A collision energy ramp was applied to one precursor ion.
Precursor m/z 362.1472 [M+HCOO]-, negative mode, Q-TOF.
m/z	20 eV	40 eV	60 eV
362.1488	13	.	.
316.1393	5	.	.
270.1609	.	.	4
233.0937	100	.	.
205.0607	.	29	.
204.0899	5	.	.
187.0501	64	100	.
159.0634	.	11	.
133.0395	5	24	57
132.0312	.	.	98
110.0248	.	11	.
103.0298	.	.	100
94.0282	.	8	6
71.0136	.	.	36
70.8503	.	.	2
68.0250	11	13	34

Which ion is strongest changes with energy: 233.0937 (C12H13N2O3-) at the low end, 103.0298 (C6H3N2-) at the high end.
Q: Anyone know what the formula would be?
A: C15H19N5O3
Q: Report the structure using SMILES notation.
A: CCOc1ncccc1C(=O)N1CCC(O)(Cn2ccnn2)C1
